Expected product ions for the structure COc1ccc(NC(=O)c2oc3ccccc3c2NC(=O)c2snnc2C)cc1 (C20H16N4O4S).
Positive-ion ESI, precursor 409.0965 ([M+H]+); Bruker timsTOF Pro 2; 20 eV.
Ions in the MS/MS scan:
intense, >30%: 232.043,258.022,309.088 [C17H13N2O4+]
moderate, 5-30%: 98.990,122.060 [C7H8NO+],124.076 [C7H10NO+],198.055,199.063,230.028,286.029 [C13H8N3O3S+]
faint, <5%: 150.055 [C8H8NO2+],170.061,186.019 [C10H4NO3+],204.048,339.080,381.091
CCS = 201.6
